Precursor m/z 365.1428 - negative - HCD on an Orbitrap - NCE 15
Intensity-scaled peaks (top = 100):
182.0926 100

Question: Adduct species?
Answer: [M-H]-
Question: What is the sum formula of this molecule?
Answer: C17H20F2N4O3
Question: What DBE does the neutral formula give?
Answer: 9
Question: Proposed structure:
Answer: CC(NC(=O)N1CCC2(CC1)NC(=O)N(C)C2=O)c1cccc(F)c1F
